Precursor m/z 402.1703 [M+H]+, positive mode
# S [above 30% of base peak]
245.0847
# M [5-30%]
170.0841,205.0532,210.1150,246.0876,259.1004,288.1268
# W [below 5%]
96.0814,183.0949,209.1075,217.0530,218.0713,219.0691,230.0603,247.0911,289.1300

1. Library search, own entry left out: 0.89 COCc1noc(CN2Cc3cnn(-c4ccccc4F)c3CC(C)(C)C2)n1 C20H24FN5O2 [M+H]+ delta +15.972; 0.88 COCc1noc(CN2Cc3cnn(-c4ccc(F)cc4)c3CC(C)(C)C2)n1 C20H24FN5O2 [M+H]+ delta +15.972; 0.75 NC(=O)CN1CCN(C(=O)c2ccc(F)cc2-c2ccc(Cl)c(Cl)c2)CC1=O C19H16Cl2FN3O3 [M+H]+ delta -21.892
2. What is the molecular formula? C20H24ClN5O2
3. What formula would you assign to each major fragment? 288.1268 C16H19ClN3+; 259.1004 C15H16ClN2+; 245.0847 C14H14ClN2+; 219.0691 C12H12ClN2+; 210.1150 C14H14N2+; 209.1075 C14H13N2+; 205.0532 C11H10ClN2+; 170.0841 C11H10N2+
4. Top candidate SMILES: C1c2c(cnn2-c2ccccc2Cl)CN(Cc2nc(COC)no2)CC1(C)C
5. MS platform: Bruker timsTOF Pro 2
6. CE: 40 eV
7. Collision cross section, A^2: 196.1
